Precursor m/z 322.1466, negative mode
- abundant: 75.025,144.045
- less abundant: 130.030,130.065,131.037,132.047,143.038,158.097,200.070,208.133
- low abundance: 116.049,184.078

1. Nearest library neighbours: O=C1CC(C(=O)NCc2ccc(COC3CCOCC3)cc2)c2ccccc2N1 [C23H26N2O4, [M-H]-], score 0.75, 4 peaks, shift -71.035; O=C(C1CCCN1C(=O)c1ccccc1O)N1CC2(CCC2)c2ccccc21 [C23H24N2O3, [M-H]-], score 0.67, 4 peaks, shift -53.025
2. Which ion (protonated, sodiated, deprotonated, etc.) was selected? [M-H]-
3. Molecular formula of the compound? C17H22FNO4
4. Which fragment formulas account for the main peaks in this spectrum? 184.078 C9H11FNO2-; 144.045 C9H6NO-; 131.037 C8H5NO-; 130.030 C8H4NO-
5. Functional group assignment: carboxylic acid, amide, methoxy, benzene ring, pyrrolidine, aryl fluoride
6. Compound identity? 3-fluoro-4-[2-(methoxymethyl)-2-propylpyrrolidine-1-carbonyl]benzoic acid
7. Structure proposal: O=C(O)c1ccc(C(=O)N2CCCC2(CCC)COC)c(F)c1
8. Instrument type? Bruker timsTOF Pro 2
9. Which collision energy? 60 eV
10. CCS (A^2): 185.3
